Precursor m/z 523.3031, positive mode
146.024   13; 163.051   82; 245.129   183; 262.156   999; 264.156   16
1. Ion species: [2M+H]+
2. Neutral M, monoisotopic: 261.1477
3. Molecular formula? C14H19N3O2
4. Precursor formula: C28H39N6O4+
5. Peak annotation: 262.156 C14H20N3O2+; 245.129 C14H17N2O2+; 163.051 C8H7N2O2+
6. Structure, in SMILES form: CC1CCCN(C(=O)c2cccc(NC(N)=O)c2)C1
7. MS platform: Bruker timsTOF Pro 2
8. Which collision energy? 40 eV
9. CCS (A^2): 223.2
